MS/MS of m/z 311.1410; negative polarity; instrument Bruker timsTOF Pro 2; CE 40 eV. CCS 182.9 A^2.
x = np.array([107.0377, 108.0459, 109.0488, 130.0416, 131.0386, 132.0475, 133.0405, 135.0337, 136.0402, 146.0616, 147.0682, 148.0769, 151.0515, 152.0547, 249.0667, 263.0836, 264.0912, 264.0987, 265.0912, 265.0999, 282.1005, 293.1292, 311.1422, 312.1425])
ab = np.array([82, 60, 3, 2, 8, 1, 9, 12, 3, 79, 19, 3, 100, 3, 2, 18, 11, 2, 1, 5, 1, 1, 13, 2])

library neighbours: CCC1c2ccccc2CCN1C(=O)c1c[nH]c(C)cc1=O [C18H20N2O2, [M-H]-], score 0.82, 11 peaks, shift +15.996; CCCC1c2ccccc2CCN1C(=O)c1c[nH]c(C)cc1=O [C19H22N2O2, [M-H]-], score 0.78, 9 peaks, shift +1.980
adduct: [M-H]-
formula: C18H20N2O3
groups: amide, benzene ring, pyridine
smiles: CCOc1ccc2c(c1)CN(C(=O)c1c[nH]c(C)cc1=O)CC2
